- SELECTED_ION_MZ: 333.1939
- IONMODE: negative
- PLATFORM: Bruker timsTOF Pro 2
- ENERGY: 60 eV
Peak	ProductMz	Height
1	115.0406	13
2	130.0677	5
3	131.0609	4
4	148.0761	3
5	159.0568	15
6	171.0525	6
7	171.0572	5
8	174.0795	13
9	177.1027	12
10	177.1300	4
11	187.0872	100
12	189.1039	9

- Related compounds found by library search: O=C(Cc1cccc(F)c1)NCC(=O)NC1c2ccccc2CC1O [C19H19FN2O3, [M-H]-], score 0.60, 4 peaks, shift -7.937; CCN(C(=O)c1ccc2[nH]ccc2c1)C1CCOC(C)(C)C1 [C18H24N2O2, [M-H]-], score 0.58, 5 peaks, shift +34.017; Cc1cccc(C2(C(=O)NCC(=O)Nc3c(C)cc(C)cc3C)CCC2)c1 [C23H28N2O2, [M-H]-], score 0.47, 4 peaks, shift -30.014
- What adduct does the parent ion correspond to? [M-H]-
- Possible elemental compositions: C14H27FN4O4 (-1.4 ppm), C17H26N4O3 (+2.1 ppm), C15H31N2O4P (-2.9 ppm), C17H34O2S2 (+3.5 ppm), C12H26F4N4O2 (+5.9 ppm); 20 CHNOPSFCl formulas within 10 ppm
- Which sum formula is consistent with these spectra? C17H26N4O3
- Fragment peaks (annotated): 189.1039 C11H13N2O-; 187.0872 C11H11N2O-; 177.1027 C10H13N2O-; 174.0795 C10H10N2O-; 159.0568 C9H7N2O-
- Name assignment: 3-({2-[(tert-butylcarbamoyl)amino]-2-oxoethyl}amino)-N,N,4-trimethylbenzamide
- Molecular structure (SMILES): Cc1ccc(C(=O)N(C)C)cc1NCC(=O)NC(=O)NC(C)(C)C
